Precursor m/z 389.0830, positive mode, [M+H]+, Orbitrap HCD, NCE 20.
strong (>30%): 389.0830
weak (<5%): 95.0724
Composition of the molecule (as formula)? C18H17ClN4O2S
Any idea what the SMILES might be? N#Cc1ccc(N2CC3CCN(S(=O)(=O)c4ccccc4Cl)C3C2)nc1
